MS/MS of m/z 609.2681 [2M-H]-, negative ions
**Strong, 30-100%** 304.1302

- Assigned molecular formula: C15H19N3O4
- Major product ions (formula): 304.1302 C15H18N3O4-
- Anyone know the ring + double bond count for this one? 8
- Which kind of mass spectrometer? Bruker timsTOF Pro 2
- Energy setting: 20 eV
- Collision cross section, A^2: 242.3
